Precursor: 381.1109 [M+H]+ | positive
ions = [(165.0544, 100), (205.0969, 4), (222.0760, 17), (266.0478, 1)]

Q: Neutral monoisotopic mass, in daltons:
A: 380.1042
Q: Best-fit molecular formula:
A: C17H20N2O6S
Q: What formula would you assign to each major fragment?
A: 222.0760 C11H12NO4+; 205.0969 C11H13N2O2+; 165.0544 C9H9O3+
Q: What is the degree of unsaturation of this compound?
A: 9
Q: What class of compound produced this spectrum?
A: Organic acids and derivatives > Carboxylic acids and derivatives > Amino acids, peptides, and analogues
Q: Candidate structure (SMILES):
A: c1ccc(OC)c(C(=O)NC2C(=O)N3C2SC(C)(C)C3C(=O)O)c1OC
Q: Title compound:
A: methicillin
Q: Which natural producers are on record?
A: Tanacetum argenteum
Q: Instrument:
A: Orbitrap ID-X
Q: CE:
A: NCE 30
